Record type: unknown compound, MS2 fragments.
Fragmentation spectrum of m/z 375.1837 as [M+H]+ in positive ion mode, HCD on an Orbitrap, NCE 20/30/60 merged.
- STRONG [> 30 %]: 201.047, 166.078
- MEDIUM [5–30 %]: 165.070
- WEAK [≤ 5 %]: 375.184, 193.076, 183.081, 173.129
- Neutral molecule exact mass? 374.1761
- Proposed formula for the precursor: C21H28ClN2O2+
- Dominant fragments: 201.047 C13H10Cl+, 166.078 C13H10+, 165.070 C13H9+
- Give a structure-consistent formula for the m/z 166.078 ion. C13H10+
- Neutral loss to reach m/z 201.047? C8H18N2O2
- MolecularFormula: C21H27ClN2O2
- RDBE: 9
- What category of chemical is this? Benzene and substituted derivatives / Diphenylmethanes
- Substructures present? alcohol, tertiary amine, benzene ring, piperazine, aryl chloride
- Report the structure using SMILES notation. OCCOCCN1CCN(C(c2ccccc2)c2ccc(Cl)cc2)CC1
- What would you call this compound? hydroxyzine
